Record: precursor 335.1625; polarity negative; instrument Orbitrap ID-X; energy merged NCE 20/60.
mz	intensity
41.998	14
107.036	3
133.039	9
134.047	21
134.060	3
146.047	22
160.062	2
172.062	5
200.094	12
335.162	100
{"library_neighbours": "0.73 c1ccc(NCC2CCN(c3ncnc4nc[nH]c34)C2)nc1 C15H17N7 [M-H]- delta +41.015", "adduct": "[M-H]-", "candidate_formulas": "C18H20N6O (-0.2 ppm), C15H29O6P (-1.2 ppm), C12H25ClF4N4 (-1.8 ppm), C16H30FO2PS (+2.9 ppm); 20 CHNOPSFCl formulas within 5 ppm", "formula": "C18H20N6O", "precursor_ion": "C18H19N6O-", "smiles": "Cc1ccccc1C(=O)NC1CCN(c2ncnc3nc[nH]c23)CC1"}
